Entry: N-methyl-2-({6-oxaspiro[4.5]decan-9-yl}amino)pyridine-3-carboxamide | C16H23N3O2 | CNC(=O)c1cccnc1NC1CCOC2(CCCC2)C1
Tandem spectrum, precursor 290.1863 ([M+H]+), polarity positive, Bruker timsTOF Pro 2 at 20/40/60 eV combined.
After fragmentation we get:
> 208.1088[82%]
> 190.0984[100%]
> 159.0564[75%]
> 152.0827[75%]
> 147.0563[41%]
> 121.0405[45%]
> 106.0295[27%]
> 78.0343[27%]
CCS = 170.1
